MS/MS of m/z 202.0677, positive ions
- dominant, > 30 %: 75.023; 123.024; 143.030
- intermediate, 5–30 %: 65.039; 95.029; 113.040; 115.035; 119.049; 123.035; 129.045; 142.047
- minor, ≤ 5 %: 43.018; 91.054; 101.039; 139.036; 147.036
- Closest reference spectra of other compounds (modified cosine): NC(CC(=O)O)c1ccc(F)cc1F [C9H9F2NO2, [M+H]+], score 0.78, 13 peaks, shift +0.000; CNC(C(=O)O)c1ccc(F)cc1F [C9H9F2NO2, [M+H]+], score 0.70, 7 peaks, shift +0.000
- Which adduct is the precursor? [M+H]+
- Calc. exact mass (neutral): 201.0601
- Possible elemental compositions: C9H9F2NO2 (+1.4 ppm), C12H11NS (-4.0 ppm), C6H10F3NO3 (-4.2 ppm)
- Anyone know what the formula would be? C9H9F2NO2
- Annotate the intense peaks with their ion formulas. 142.047 C7H6F2N+, 139.036 C8H5F2+, 115.035 C6H5F2+, 95.029 C6H4F+, 91.054 C7H7+, 75.023 C6H3+, 43.018 C2H3O+
- Functional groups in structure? carboxylic acid; primary amine; benzene ring; aryl fluoride
- Name: (3R)-3-amino-3-(2,6-difluorophenyl)propanoic acid
- Connectivity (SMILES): NC(CC(=O)O)c1c(F)cccc1F
- Instrument: Orbitrap ID-X
- Energy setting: NCE 60%
